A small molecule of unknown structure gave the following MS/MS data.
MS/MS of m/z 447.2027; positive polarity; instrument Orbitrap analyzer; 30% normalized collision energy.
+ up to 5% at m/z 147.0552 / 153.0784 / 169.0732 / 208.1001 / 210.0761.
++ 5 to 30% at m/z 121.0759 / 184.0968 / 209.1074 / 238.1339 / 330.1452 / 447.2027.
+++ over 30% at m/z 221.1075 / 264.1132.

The [M+H]+ assignment implies a neutral mass of 447.2027 - 1.0073 = 446.1954 Da.
Neutral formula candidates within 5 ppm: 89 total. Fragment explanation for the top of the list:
C25H26N4O4 0.0 ppm, 100%
C23H28F2N4OS +0.5 ppm, 99%
C18H26N10O2S -1.5 ppm, 99%
C12H25F3N10O5 -1.6 ppm, 98%
C20H27ClN8O2 +2.0 ppm, 100%
Tied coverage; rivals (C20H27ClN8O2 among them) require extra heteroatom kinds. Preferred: C25H26N4O4, 0.0 ppm, RDBE 15.
Explaining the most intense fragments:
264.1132 C16H14N3O+, loss of C9H13NO3
221.1075 C15H13N2+, loss of C10H14N2O4
209.1074 C14H13N2+, loss of C11H14N2O4
184.0968 C9H14NO3+, loss of C16H13N3O
121.0759 C7H9N2+, loss of C18H18N2O4
Explained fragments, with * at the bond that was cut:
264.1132 *C(=O)NCC(c1cccnc1)c1c[nH]c2ccccc12
221.1075 *CC(c1cccnc1)c1c[nH]c2ccccc12
209.1074 *C(c1cccnc1)c1c[nH]c2ccccc12
184.0968 *Nc1cc(OC)c(OC)c(OC)c1
Our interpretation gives 1-[2-(1H-INDOL-3-YL)-2-(PYRIDIN-3-YL)ETHYL]-3-(3,4,5-TRIMETHOXYPHENYL)UREA (C25H26N4O4): COc1cc(NC(=O)NCC(c2cccnc2)c2c[nH]c3ccccc23)cc(OC)c1OC
Because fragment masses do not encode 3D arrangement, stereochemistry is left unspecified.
